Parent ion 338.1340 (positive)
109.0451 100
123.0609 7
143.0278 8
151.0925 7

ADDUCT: [M+H]+
FORMULA: C16H20FN3O2S
FRAGMENTS: 151.0925 C10H12F+; 143.0278 C5H7N2OS+; 109.0451 C7H6F+
SMILES: n1oc(CSCC(=O)NC(c2ccc(F)cc2)C(C)C)nc1C
INSTRUMENT: Bruker timsTOF Pro 2
COLLISION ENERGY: 40 eV
CCS: 179.7
